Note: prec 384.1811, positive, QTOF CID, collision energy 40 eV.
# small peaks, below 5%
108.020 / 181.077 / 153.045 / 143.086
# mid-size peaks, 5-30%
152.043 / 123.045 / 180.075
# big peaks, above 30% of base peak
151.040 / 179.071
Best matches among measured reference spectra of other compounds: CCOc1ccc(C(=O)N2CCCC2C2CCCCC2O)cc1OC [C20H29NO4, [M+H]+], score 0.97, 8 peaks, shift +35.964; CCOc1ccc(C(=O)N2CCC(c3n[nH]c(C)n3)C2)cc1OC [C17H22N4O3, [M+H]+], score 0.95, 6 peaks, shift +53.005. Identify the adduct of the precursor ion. [M+H]+. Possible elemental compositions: C22H25NO5 (+1.4 ppm), C16H27F2NO7 (-4.5 ppm), C13H30N5O4PS (-4.7 ppm), C23H26FNOS (+5.0 ppm), C15H22FN7O4 (+5.5 ppm); 69 CHNOPSFCl formulas within 10 ppm. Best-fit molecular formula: C22H25NO5. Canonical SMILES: CCOc1ccc(C(=O)N2CCC(C(=O)O)(c3ccccc3)CC2)cc1OC.
